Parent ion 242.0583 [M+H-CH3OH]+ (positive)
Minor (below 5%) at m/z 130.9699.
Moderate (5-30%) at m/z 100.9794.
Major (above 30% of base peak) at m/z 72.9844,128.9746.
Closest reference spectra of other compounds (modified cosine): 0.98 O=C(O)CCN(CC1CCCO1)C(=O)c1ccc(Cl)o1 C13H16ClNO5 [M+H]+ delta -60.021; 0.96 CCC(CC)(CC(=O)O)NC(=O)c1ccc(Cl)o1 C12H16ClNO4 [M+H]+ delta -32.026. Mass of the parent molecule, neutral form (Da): 273.0768. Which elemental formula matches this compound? C12H16ClNO4. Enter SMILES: COCCC1COCCN1C(=O)c1ccc(Cl)o1. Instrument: Bruker timsTOF Pro 2. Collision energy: 60 eV. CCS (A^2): 147.3.
